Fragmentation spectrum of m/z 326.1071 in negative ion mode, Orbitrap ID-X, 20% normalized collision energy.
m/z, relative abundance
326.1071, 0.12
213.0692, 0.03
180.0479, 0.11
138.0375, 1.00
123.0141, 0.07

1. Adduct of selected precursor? [M-H]-
2. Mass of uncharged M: 327.1154
3. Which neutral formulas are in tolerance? C14H19FN3O3P (-1.3 ppm), C10H19ClF5N3O (+2.1 ppm), C8H18F5N5OS (-2.6 ppm), C8H16ClF2N9O (+2.9 ppm), C16H17N5OS (-3.1 ppm); 24 CHNOPSFCl formulas within 5 ppm
4. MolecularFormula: C16H17N5OS
5. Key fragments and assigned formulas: 180.0479 C9H10NOS-, 138.0375 C7H8NS-, 123.0141 C6H5NS-
6. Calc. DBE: 11
7. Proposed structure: CSc1ccc(NC(=O)CCNc2cnc3cnccn23)cc1
8. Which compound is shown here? 3-({IMIDAZO[1,2-A]PYRAZIN-3-YL}AMINO)-N-[4-(METHYLSULFANYL)PHENYL]PROPANAMIDE
